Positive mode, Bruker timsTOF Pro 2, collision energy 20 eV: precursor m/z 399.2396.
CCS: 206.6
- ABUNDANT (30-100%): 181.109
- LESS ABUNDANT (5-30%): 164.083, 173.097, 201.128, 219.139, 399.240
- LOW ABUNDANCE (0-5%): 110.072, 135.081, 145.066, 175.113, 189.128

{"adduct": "[M+H]+", "formula": "C22H30N4O3", "smiles": "CCOc1ccc(C2(CNC3CCN(c4cnn(C)c4)C3=O)CCOCC2)cc1"}
